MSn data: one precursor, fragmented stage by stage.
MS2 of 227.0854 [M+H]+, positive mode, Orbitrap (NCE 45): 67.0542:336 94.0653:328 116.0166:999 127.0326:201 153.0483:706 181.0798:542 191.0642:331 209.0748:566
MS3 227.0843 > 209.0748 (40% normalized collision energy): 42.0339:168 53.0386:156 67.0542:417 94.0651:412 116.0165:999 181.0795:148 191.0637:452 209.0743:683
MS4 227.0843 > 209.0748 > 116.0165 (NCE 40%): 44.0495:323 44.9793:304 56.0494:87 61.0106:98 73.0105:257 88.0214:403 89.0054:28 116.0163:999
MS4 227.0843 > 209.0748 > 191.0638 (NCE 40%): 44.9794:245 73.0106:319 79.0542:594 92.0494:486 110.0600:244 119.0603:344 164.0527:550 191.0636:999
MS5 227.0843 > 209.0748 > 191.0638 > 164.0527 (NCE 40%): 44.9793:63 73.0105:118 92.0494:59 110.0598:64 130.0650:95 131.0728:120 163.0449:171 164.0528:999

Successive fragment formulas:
C10H15N2O2S+ -(H2O)-> C10H13N2OS+ -(H2O)-> C10H11N2S+ -(CHN)-> C9H10NS+
FORMULA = C10H14N2O2S
SMILES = O=C(O)C1CCCN(c2nc(C)cs2)C1
